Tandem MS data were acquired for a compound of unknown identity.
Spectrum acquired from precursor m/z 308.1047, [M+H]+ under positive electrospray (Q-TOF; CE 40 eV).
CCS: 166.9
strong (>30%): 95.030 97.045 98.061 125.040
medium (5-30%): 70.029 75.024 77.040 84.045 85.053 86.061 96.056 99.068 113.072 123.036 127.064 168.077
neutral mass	307.0968
fragments	125.040 C7H6FO+, 98.061 C5H8NO+, 97.045 C6H6F+, 95.030 C6H4F+, 85.053 C4H7NO+
formula	C14H14FN3O4
smiles	O=C(COc1ccc(F)cc1)N1CCOC(c2ncon2)C1
